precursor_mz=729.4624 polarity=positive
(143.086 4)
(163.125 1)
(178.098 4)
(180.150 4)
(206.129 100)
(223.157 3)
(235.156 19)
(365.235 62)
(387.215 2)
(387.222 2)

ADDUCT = [2M+H]+
NEUTRAL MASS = 364.2263
FORMULA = C22H28N4O
SMILES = CCn1cc(C2CCN(C(=O)NC3C4CCc5ccccc5C43)CC2)cn1
INSTRUMENT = Bruker timsTOF Pro 2
COLLISION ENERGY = 40 eV
CCS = 281.6
